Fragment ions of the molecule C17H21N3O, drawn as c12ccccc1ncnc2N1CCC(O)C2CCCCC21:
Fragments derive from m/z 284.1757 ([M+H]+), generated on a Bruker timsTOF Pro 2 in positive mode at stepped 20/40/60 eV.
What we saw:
77.039 3; 93.071 3; 104.050 4; 129.046 6; 130.051 3; 131.061 12; 145.076 5; 146.072 13; 157.065 9; 158.072 65; 172.088 5; 284.176 100
